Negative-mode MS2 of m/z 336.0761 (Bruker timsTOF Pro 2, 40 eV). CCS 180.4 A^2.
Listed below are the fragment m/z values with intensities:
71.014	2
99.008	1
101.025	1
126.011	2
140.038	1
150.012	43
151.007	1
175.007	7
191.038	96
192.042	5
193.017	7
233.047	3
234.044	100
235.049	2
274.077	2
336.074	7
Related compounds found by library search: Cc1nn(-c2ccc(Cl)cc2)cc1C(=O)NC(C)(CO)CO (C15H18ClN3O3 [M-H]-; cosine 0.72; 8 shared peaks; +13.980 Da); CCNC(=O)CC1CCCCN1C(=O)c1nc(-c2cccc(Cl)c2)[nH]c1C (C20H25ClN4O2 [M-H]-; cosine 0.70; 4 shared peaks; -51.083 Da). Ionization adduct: [M-H]-. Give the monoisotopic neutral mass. 337.0829. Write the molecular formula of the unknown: C15H16ClN3O4. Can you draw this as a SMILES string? Cc1nn(-c2ccc(Cl)cc2)cc1C(=O)NCCC(O)C(=O)O.
